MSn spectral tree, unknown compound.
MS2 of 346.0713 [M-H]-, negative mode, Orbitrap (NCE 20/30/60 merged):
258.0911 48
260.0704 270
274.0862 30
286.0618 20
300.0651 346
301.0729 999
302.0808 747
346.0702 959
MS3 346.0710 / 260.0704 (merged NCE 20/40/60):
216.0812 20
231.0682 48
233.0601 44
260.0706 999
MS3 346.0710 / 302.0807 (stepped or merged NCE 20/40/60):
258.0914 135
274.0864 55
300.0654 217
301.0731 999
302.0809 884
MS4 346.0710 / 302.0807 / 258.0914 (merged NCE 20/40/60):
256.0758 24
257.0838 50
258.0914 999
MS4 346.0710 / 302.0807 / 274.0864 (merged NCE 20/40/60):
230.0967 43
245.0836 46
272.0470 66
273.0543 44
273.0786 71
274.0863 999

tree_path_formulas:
C20H12NO5-, minus CO2 gives C19H12NO3-, minus CO2 gives C18H12NO-
C20H12NO5-, minus CO2 gives C19H12NO3-, minus CO gives C18H12NO2-
1. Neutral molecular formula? C20H13NO5
2. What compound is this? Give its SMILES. Nc1ccc2c(c1)C(=O)OC21c2ccc(O)cc2Oc2cc(O)ccc21
3. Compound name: 5-Aminofluorescein
